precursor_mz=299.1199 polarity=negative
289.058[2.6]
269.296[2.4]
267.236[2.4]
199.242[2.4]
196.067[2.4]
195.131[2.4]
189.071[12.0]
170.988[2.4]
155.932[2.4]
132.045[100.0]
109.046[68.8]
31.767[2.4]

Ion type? [M-H]-
Chemical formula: C17H17FN2O2
Main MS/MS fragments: 132.045 C8H6NO-; 109.046 C7H6F-
Identify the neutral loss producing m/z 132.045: C9H10FNO
Proposed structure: CNC(=O)c1cccc(NC(=O)c2cc(F)ccc2C)c1C
Which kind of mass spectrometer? Bruker timsTOF Pro 2
Collision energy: 40 eV
Collision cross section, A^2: 192.8
